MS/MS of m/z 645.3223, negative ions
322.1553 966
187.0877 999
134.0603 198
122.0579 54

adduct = [2M-H]-
formula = C19H21N3O2
smiles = CCn1cc(C(=O)NCc2c(C)cc(C)[nH]c2=O)c2ccccc21
instrument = Bruker timsTOF Pro 2
collision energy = 40 eV
ccs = 243.5
